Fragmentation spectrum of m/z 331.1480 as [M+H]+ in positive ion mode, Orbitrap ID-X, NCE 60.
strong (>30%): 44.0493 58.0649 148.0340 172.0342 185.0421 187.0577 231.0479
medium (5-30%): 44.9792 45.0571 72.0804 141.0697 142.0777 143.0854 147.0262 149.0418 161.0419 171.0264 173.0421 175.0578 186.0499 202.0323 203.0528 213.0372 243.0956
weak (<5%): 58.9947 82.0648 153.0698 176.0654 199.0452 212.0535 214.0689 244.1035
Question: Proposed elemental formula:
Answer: C18H22N2O2S
Question: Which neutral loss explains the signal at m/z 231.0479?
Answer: C5H12N2
Question: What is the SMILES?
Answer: CCOC(=O)C(C#N)(CCN(C)C)c1csc2ccc(C)cc12
Question: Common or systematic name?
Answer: ethyl 2-cyano-4-(dimethylamino)-2-(5-methyl-1-benzothien-3-yl)butanoate
